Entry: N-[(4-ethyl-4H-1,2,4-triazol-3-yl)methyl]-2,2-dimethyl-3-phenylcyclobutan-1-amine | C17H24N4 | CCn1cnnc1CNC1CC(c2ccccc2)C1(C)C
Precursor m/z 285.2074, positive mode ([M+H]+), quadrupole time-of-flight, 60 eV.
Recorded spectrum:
- s [over 30%]: 91.055, 98.072, 115.055, 117.071, 129.071
- m [5 to 30%]: 70.041, 128.063, 131.086
Collision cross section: 175.3
